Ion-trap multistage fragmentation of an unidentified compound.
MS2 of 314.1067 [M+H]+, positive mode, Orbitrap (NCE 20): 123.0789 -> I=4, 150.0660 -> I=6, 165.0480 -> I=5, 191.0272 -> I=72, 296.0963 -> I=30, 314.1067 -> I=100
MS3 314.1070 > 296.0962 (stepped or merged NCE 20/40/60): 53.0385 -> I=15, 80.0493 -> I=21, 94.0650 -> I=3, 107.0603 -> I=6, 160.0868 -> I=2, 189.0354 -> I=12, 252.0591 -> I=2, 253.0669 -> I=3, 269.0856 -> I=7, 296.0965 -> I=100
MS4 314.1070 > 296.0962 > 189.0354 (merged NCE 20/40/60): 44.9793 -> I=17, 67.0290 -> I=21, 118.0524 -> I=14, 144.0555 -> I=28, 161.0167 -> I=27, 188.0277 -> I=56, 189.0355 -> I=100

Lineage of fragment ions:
C15H16N5OS+ -(H2O)-> C15H14N5S+ -(C6H7N2)-> C9H7N3S+
Formula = C15H15N5OS
Smiles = n1c(-c2cccs2)cc(C(=O)NCc2cc(C)ncn2)n1C
